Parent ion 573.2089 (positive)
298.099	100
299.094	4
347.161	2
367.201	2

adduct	[2M+Na]+
formula	C14H17N3OS
precursor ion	C28H34N6NaO2S2+
instrument	Bruker timsTOF Pro 2
collision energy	40 eV
ccs	240.1
